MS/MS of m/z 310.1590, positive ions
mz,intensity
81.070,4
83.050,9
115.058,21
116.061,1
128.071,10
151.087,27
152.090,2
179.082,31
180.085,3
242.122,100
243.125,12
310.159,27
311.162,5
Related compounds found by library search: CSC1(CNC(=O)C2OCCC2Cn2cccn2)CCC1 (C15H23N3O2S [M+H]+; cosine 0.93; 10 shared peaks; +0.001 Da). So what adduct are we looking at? [M+H]+. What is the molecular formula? C15H23N3O2S. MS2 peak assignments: 242.122 C12H20NO2S+; 179.082 C9H11N2O2+; 151.087 C8H11N2O+. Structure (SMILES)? CCSC1(CNC(=O)C2OCCC2Cn2cccn2)CC1. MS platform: Bruker timsTOF Pro 2. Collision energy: 20 eV. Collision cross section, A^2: 170.2.
